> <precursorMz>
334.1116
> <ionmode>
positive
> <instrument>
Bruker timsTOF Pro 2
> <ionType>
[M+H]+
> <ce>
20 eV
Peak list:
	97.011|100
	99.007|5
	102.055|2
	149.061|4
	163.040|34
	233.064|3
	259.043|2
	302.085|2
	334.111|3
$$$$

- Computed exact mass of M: 333.1035
- Base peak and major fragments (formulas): 163.040 C9H7O3+, 149.061 C9H9O2+, 97.011 C5H5S+
- formula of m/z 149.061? C9H9O2+
- Loss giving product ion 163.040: C8H13NOS
- Which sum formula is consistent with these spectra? C17H19NO4S
- SMILES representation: c12ccc(C(=O)N(CCOC)Cc3cccs3)cc1OCCO2
- Identity: N-(2-methoxyethyl)-N-[(thiophen-2-yl)methyl]-2,3-dihydro-1,4-benzodioxine-6-carboxamide
